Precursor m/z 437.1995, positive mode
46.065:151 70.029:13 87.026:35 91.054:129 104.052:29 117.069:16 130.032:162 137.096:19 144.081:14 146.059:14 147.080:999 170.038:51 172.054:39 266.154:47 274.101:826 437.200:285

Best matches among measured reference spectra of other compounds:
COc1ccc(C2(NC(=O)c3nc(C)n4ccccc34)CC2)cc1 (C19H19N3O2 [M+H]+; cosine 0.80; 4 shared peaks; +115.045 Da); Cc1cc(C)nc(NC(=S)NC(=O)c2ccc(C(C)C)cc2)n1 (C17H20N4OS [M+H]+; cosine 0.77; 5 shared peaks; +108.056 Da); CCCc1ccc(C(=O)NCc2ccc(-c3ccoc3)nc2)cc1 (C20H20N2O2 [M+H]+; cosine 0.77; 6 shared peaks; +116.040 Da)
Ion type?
[M+H]+
Computed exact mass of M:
436.1933
Formula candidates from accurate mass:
C17H30F5N2O3P (+1.8 ppm), C24H28N4O2S (-2.5 ppm), C16H26F6N4O3 (+3.0 ppm), C12H25F5N10S (+4.1 ppm); 85 CHNOPSFCl formulas within 5 ppm
What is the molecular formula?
C24H28N4O2S
Peak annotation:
274.101 C14H16N3OS+, 147.080 C10H11O+, 91.054 C7H7+
What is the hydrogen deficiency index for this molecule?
13
Any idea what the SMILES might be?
CC(C)c1ccc(C(=O)NC(Cc2ccccc2)c2nnc(N3CCSCC3)o2)cc1
Instrument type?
Orbitrap ID-X
Collision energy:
merged NCE 20/30/60
